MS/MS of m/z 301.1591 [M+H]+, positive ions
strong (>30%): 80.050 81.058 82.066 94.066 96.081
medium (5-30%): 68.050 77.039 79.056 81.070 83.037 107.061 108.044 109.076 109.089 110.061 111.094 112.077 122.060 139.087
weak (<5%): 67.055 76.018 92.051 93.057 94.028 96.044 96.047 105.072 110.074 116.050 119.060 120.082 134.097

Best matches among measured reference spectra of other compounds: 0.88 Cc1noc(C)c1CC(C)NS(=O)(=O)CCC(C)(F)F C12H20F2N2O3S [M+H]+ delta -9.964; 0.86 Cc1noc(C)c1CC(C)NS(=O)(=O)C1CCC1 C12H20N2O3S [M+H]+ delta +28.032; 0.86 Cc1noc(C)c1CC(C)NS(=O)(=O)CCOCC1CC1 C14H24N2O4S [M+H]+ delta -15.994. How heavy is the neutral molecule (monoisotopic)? 300.1508. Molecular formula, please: C14H24N2O3S. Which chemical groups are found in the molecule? sulfonamide. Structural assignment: Cc1noc(C)c1CC(C)NS(=O)(=O)C1(C(C)C)CC1. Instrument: Bruker timsTOF Pro 2. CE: 60 eV. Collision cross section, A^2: 165.5.
